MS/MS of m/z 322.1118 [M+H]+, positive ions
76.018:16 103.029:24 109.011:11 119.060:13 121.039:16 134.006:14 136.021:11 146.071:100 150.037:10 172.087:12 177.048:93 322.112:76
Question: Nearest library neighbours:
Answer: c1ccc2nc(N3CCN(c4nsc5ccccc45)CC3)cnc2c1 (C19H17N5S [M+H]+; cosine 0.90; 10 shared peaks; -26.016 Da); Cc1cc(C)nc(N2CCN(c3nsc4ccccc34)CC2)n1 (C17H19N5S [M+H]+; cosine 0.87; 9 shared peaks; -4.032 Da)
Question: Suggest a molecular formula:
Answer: C17H15N5S
Question: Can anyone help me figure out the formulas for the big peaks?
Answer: 177.048 C9H9N2S+; 172.087 C10H10N3+; 146.071 C8H8N3+; 136.021 C7H6NS+; 134.006 C7H4NS+; 119.060 C7H7N2+; 103.029 C6H3N2+; 76.018 C5H2N+
Question: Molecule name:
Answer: 6-[4-(1,2-benzothiazol-3-yl)piperazin-1-yl]pyridine-2-carbonitrile
Question: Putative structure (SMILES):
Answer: N#Cc1cccc(N2CCN(c3nsc4ccccc34)CC2)n1
Question: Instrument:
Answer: Orbitrap ID-X, MSn scans merged into one pseudo-MS2
Question: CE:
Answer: merged NCE 20/40/45/60
